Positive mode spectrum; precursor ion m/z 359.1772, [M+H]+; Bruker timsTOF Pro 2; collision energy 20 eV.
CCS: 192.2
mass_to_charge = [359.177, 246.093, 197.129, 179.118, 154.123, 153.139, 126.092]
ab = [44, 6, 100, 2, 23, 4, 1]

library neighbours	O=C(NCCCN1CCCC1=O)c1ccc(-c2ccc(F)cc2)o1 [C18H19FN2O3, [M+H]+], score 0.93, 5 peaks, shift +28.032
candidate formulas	C20H23FN2O3 (+1.8 ppm), C13H31N2O5PS (+2.2 ppm), C17H24F6O (-9.0 ppm), C10H27FN8OS2 (-9.5 ppm); 67 CHNOPSFCl formulas within 10 ppm
formula	C20H23FN2O3
fragments	246.093 C14H13FNO2+, 154.123 C9H16NO+, 153.139 C9H17N2+
rdbe	10
smiles	O=C(NCCCN1CCCCCC1=O)c1ccc(-c2ccc(F)cc2)o1
